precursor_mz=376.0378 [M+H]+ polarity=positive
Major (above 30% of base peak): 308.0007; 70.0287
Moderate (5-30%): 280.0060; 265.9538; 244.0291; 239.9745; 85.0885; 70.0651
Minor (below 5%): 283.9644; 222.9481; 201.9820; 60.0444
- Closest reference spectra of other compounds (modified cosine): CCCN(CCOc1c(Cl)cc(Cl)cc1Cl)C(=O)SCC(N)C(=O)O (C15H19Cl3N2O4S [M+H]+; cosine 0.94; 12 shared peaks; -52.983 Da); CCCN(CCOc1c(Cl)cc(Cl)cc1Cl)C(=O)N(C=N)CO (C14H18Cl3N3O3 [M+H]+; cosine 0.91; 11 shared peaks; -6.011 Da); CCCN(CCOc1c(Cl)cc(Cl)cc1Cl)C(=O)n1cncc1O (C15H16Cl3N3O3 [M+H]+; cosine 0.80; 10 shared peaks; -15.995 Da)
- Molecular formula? C15H16Cl3N3O2
- Can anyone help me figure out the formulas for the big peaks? 308.0007 C12H13Cl3NO2+, 280.0060 C11H13Cl3NO+, 265.9538 C9H7Cl3NO2+, 244.0291 C11H12Cl2NO+, 239.9745 C8H9Cl3NO+, 201.9820 C8H6Cl2NO+, 85.0885 C5H11N+, 70.0651 C4H8N+
- Top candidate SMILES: CCCN(CCOc1c(Cl)cc(Cl)cc1Cl)C(=O)n1ccnc1
- Identified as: Prochloraz
- Instrument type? Orbitrap ID-X
- Energy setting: NCE 20%
